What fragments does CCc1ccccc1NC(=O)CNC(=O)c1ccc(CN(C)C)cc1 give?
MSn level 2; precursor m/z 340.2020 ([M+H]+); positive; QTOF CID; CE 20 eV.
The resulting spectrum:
Product m/z | intensity
--- | ---
340.202 | 71
295.144 | 21
219.113 | 100
191.118 | 11
176.071 | 61
162.092 | 76
148.076 | 26
119.050 | 55
CCS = 203.3
